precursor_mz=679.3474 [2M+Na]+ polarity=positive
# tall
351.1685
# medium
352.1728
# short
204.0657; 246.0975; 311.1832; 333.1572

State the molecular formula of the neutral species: C19H24N2O3
Label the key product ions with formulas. 351.1685 C19H24N2NaO3+
In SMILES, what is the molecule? Cc1ccc(CN(CCO)C(=O)c2coc(C3CCCC3)n2)cc1
Which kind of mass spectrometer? Bruker timsTOF Pro 2
Which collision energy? 60 eV
Collision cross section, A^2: 267.5
